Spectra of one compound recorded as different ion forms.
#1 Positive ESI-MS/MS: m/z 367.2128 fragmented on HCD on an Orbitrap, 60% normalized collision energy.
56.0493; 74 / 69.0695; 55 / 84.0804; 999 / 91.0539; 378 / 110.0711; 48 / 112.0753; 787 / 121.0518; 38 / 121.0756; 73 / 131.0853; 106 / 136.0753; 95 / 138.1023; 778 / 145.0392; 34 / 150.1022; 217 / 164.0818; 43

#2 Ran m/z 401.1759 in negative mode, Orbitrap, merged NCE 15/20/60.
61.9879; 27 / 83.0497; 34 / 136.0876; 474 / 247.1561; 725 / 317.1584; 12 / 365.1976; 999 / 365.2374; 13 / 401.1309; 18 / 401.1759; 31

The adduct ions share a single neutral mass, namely 366.2055 from 367.2128 as [M+H]+, 366.2065 from 401.1759 as [M+Cl]-.
FORMULA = C21H26N4O2
FRAGMENTS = from the [M+H]+ precursor, 150.1022 C8H12N3+; 138.1023 C7H12N3+; 112.0753 C6H10NO+; 91.0539 C7H7+; 84.0804 C5H10N+
SMILES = Cn1nc2c(c1NC(=O)C1CCCN(C(=O)Cc3ccccc3)C1)CCC2
